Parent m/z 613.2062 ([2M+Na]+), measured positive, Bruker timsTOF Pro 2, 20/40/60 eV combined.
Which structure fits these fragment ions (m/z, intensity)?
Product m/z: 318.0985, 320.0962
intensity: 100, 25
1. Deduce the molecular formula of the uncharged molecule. C14H18ClN3O2
2. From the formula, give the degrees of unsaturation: 7
